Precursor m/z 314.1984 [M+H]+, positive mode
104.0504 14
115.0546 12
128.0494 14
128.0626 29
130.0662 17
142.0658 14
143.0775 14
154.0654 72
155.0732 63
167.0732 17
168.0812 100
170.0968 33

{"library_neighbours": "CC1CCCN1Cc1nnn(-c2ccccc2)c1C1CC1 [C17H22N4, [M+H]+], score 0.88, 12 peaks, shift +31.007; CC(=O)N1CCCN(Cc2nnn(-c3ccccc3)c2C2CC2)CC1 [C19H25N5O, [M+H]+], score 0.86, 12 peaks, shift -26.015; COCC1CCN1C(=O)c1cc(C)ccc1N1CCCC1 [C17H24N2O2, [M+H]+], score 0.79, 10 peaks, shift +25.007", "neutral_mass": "313.1903", "formula": "C17H23N5O", "groups": "amide, secondary amine, benzene ring", "smiles": "n1(-c2ccccc2)nnc(CNC(C)CC(=O)NC)c1C1CC1", "instrument": "Bruker timsTOF Pro 2", "collision_energy": "40 eV", "ccs": "180.0"}
